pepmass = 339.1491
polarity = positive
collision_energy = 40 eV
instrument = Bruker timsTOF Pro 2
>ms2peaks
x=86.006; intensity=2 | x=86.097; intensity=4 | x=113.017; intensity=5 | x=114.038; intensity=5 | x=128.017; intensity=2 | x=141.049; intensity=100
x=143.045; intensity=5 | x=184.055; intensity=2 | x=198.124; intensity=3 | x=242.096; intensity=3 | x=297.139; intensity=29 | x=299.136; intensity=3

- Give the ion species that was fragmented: [M+H]+
- What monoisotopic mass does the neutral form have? 338.1413
- What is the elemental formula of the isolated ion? C15H23N4O3S+
- Label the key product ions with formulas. 297.139 C13H21N4O2S+; 141.049 C6H9N2S+; 113.017 C4H5N2S+
- Which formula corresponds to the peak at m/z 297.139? C13H21N4O2S+
- Which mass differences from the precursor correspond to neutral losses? C2H2O (ketene) to 297.139
- Give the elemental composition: C15H22N4O3S
- Anyone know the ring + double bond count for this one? 7
- Detected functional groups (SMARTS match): amide; imide; urea; thiazole
- Compound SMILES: CCCC1(C)NC(=O)N(Cc2csc(N(CC)C(C)=O)n2)C1=O
- Name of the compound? N-ethyl-N-{4-[(4-methyl-2,5-dioxo-4-propylimidazolidin-1-yl)methyl]-1,3-thiazol-2-yl}acetamide
